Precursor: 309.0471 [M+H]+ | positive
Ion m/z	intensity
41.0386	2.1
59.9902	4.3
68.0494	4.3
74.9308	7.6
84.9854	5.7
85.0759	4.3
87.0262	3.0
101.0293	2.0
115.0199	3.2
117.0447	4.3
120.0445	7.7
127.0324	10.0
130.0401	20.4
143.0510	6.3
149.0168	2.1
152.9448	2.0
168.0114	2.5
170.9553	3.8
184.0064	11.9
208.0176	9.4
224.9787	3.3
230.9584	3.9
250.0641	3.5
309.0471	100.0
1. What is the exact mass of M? 308.0402
2. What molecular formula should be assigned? C12H12N4O2S2
3. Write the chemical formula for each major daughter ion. 143.0510 C5H9N3S+; 127.0324 C5H7N2S+; 84.9854 C2HN2S+
4. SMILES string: CCCc1nnc(NC2=NS(=O)(=O)c3ccccc32)s1
5. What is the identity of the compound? N-(5-propyl-1,3,4-thiadiazol-2-yl)-1,2-benzothiazol-3-amine 1,1-dioxide
6. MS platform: Orbitrap ID-X
7. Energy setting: stepped or merged NCE 20/45/60
